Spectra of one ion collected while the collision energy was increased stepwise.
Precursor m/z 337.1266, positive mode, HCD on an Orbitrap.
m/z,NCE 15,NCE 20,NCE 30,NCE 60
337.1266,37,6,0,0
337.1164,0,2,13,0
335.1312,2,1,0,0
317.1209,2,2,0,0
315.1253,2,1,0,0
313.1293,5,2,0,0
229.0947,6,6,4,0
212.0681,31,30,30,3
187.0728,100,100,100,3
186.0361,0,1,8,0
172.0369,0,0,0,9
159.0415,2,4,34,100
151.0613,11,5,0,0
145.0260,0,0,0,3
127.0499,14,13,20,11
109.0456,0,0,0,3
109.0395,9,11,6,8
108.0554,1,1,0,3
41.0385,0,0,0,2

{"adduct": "[M+H]+", "fragments": "187.0728 C10H10F3+; 151.0613 C6H7N4O+; 109.0395 C5H5N2O+", "formula": "C16H15F3N4O", "smiles": "Cc1cc(-c2nc(C(C)(C)c3cccc(C(F)(F)F)c3)no2)n[nH]1"}
